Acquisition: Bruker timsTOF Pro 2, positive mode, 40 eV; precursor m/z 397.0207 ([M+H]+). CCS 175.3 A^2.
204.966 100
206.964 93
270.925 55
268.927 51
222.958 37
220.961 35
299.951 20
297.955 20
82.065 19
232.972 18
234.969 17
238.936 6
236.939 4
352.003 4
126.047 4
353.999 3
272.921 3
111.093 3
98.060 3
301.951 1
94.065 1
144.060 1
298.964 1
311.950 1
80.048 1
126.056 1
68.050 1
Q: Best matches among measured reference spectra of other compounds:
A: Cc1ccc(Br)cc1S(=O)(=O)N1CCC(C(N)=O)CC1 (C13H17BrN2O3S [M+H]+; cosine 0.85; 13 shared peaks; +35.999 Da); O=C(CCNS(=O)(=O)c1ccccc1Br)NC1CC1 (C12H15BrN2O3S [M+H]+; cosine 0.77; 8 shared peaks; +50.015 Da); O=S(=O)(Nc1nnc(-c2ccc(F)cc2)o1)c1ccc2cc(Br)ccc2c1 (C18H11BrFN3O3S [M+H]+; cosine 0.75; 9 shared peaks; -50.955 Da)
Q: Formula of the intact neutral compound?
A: C16H17BrN2O3S
Q: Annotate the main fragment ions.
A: 352.003 C15H15BrNO2S+, 297.955 C11H9BrNO2S+, 268.927 C10H6BrO2S+, 204.966 C10H6Br+, 126.047 C10H6+, 82.065 C5H8N+
Q: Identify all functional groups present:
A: amide, sulfonamide, benzene ring, piperidine, aryl bromide
Q: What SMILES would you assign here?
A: NC(=O)C1CCN(S(=O)(=O)c2ccc(Br)c3ccccc23)CC1
